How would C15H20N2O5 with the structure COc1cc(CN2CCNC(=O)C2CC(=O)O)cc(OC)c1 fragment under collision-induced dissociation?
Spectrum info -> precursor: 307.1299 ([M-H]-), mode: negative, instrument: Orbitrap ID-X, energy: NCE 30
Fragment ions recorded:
[41.9979,4]
[70.0290,6]
[72.0447,3]
[111.0554,100]
[136.0519,3]
[151.0752,17]
[155.0450,2]
[263.1382,6]
